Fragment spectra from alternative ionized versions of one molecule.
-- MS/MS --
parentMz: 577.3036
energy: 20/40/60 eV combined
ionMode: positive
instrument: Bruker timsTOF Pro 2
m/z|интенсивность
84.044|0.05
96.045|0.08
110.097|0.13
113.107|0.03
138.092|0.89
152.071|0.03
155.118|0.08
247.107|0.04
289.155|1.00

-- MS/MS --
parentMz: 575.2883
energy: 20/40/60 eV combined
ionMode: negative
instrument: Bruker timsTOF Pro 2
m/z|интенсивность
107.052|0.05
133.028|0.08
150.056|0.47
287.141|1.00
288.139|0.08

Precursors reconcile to 288.1482 from 577.3036 as [2M+H]+, 288.1478 from 575.2883 as [2M-H]-.
- What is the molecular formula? C16H20N2O3
- Which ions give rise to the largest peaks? from the [2M+H]+ precursor, 289.155 C16H21N2O3+, 155.118 C8H15N2O+, 138.092 C8H12NO+, 110.097 C7H12N+, 96.045 C5H6NO+
- Assigned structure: CC1CC1N1CC(NC(=O)Cc2ccccc2O)CC1=O
